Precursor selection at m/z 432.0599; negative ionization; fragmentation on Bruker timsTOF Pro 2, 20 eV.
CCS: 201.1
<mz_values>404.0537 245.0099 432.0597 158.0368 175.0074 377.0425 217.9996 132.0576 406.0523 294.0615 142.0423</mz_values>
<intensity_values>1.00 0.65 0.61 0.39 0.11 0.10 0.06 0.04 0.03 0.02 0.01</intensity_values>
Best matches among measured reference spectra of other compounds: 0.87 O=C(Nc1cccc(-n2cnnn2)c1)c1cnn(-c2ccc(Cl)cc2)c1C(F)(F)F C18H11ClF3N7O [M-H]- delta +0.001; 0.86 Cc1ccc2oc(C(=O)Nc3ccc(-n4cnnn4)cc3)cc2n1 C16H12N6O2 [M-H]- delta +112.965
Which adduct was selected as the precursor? [M-H]-
Top-ranked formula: C18H11ClF3N7O
Can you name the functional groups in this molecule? amide, benzene ring, pyrazole, trifluoromethyl, aryl chloride
Connectivity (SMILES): O=C(Nc1ccc(-n2cnnn2)cc1)c1cnn(-c2ccc(Cl)cc2)c1C(F)(F)F
